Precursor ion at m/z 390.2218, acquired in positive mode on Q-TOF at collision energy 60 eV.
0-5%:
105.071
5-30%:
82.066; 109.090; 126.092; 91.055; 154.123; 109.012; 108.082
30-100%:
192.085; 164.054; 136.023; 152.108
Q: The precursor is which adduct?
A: [M+H]+
Q: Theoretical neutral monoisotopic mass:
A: 389.2137
Q: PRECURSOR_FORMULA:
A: C21H32N3O2S+
Q: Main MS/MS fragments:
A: 192.085 C11H14NS+, 164.054 C9H10NS+, 152.108 C9H14NO+, 109.090 C7H11N+, 82.066 C5H8N+
Q: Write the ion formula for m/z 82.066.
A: C5H8N+
Q: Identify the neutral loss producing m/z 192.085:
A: C10H18N2O2
Q: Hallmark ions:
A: 91.055 = benzyl/tropylium
Q: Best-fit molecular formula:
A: C21H31N3O2S
Q: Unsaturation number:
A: 8
Q: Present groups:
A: amide, tertiary amine, thioether, benzene ring, piperidine
Q: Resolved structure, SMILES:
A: O=C(NC1CCN(C2CCOC2)CC1)C(c1ccccc1)N1CCSCC1
